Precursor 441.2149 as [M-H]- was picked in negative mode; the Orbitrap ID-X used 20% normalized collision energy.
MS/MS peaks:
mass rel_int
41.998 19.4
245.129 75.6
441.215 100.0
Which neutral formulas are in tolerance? C20H39FO5S2 (-0.3 ppm), C23H30N4O5 (+1.3 ppm), C15H35ClN8O3S (-4.4 ppm); 62 CHNOPSFCl formulas within 5 ppm. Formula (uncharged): C23H30N4O5. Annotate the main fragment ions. 245.129 C14H17N2O2-, 41.998 CNO-. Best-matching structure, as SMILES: CCC1(CC)NC(=O)N(CC(=O)N2CC(C(=O)N3CCCCC3)Oc3ccccc32)C1=O.
